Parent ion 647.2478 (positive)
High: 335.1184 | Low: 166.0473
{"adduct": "[2M+Na]+", "formula": "C15H18F2N2O3", "precursor_ion": "C30H36F4N4NaO6+", "instrument": "Bruker timsTOF Pro 2", "collision_energy": "stepped 20/40/60 eV", "ccs": "233.8"}
